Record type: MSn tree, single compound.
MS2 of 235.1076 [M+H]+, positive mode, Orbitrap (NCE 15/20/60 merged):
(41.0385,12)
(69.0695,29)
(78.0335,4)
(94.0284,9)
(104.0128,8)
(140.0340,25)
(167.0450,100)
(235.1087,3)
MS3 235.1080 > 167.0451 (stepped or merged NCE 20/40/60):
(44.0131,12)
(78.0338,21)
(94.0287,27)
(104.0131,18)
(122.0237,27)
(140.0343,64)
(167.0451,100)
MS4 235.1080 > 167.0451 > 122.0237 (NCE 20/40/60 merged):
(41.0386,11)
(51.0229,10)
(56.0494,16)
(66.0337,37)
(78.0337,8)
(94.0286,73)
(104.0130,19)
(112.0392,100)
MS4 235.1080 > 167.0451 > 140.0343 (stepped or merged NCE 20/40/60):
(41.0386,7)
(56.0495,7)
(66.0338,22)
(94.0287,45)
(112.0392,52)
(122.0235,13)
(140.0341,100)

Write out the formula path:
C12H15N2O3+ -(C5H8)-> C7H7N2O3+ -(CH3NO)-> C6H4NO2+
C12H15N2O3+ -(C5H8)-> C7H7N2O3+ -(CHN)-> C6H6NO3+
FORMULA	C12H14N2O3
SMILES	OC(=O)c1cccc(C(=O)NC2(C)CCC2)n1
